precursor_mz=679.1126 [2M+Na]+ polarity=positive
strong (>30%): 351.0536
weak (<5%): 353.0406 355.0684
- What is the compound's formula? C15H12N4O3S
- Identify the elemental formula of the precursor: C30H24N8NaO6S2+
- MS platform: Bruker timsTOF Pro 2
- Which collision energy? 20 eV
- Collision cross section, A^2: 239.7
